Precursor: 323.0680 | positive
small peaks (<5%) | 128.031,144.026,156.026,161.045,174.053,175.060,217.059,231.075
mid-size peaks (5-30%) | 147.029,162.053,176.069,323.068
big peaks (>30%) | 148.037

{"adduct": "[M+H]+", "candidate_formulas": "C12H13F3N2O3S (+2.6 ppm), C17H10F4O2 (-3.0 ppm), C16H11N4O2P (-3.8 ppm), C6H14Cl2F2N8O (-8.8 ppm); 93 CHNOPSFCl formulas within 10 ppm", "formula": "C12H13F3N2O3S", "groups": "amide; sulfone; pyridine; trifluoromethyl", "smiles": "C1C(C)S(=O)(=O)CCN1C(=O)c1ccncc1C(F)(F)F", "instrument": "Bruker timsTOF Pro 2", "collision_energy": "40 eV", "ccs": "167.5"}
